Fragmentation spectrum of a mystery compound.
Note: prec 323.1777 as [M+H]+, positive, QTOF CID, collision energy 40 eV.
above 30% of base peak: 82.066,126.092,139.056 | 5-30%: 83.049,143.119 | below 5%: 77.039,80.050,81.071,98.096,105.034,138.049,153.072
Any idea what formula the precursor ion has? C17H24FN2O3+
What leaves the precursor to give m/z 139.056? C9H16N2O2
Best-fit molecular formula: C17H23FN2O3
Structure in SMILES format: COc1ccc(CCC(=O)N2CCC(CC(N)=O)CC2)cc1F
